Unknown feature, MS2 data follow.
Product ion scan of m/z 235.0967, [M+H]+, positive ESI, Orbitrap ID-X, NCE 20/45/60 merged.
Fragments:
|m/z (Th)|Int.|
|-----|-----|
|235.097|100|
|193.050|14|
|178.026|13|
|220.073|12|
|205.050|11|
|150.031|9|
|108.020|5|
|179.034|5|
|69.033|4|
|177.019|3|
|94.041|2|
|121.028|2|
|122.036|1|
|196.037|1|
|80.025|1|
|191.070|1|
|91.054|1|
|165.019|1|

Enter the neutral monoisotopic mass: 234.0892
What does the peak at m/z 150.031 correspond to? C8H6O3+
MolecularFormula: C13H14O4
Groups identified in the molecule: ketone; methoxy; benzene ring
Q: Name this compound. Antibiotic LL-D253gamma
Elucidated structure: COc1cc2c(c3c1C(=O)CC(C)O3)CCO2
